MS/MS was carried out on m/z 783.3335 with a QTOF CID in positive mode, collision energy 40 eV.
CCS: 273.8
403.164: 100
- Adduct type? [2M+Na]+
- What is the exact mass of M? 380.1736
- Predicted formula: C22H24N2O4
